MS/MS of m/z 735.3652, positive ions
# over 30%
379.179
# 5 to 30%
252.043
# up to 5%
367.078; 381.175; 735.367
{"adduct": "[2M+Na]+", "formula": "C16H28N4O3S", "instrument": "Bruker timsTOF Pro 2", "collision_energy": "20/40/60 eV combined", "ccs": "267.8"}
